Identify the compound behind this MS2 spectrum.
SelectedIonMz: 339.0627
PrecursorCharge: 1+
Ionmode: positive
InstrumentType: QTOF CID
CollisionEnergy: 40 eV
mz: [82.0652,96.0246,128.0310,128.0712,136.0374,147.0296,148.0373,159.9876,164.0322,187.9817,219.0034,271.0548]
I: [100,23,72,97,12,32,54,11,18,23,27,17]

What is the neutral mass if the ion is [M+H]+? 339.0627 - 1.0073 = 338.0554 Da.
122 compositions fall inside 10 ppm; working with C12H13F3N2O4S (+1.8 ppm; RDBE 6).
Fragment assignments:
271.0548 C11H12FN2O3S+, loss of CH2F2O
219.0034 C7H5F2N2O2S+, loss of C5H9FO2
148.0373 C6H5F3N+, loss of C6H9NO4S
128.0712 C6H10NO2+, loss of C6H4F3NO2S
128.0310 C6H4F2N+, loss of C6H10FNO4S
82.0652 C5H8N+, loss of C7H6F3NO4S
Q: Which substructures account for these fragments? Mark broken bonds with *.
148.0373 *c1cccnc1C(F)(F)F
128.0712 *N1CCCCC1C(=O)O
82.0652 *C1CCCCN1*
What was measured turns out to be O=S(=O)(c1cccnc1C(F)(F)F)N1CCCCC1C(=O)O, i.e. C12H13F3N2O4S.
